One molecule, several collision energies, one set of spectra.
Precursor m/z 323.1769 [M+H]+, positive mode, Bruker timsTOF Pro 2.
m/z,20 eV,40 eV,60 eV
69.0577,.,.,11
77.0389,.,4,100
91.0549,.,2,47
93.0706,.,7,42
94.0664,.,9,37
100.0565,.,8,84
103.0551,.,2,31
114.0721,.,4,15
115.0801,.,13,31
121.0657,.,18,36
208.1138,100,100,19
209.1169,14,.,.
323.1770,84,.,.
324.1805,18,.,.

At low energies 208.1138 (C12H15FNO+) dominates the spectrum; 77.0389 (C6H5+) does so at high energies.
{"formula": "C17H23FN2O3", "smiles": "O1CCN(C(=O)C2CC(F)CN2CCOc2ccccc2)CC1"}
